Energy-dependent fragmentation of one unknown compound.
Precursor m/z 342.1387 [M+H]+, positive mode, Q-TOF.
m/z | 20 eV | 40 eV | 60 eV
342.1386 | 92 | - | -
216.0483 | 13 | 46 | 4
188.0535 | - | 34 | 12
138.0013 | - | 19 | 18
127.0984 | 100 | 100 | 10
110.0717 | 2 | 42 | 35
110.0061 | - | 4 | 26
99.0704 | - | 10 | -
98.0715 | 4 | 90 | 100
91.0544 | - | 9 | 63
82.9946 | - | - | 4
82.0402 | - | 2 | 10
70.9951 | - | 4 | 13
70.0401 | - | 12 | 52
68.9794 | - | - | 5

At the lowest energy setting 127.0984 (C5H11N4+) is the base peak; at the highest, 98.0715 (C4H8N3+) is.
Fragments	216.0483 C12H10NOS+, 188.0535 C11H10NS+, 138.0013 C6H4NOS+, 127.0984 C5H11N4+, 110.0717 C5H8N3+, 110.0061 C5H4NS+, 98.0715 C4H8N3+, 91.0544 C7H7+
Formula	C17H19N5OS
Name	2-(2-benzyl-1,3-thiazol-4-yl)-N-[(4-ethyl-4H-1,2,4-triazol-3-yl)methyl]acetamide
Smiles	CCn1cnnc1CNC(=O)Cc1csc(Cc2ccccc2)n1
